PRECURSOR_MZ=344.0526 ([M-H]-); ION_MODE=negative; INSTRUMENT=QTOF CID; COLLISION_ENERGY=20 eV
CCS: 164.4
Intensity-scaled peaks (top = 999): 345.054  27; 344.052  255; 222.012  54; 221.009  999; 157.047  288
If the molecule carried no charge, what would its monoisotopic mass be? 345.0595. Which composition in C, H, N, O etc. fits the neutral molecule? C13H13F2N3O4S. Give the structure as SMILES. C=CCn1c(S(=O)(=O)Cc2ccc(OC(F)F)cc2)n[nH]c1=O.
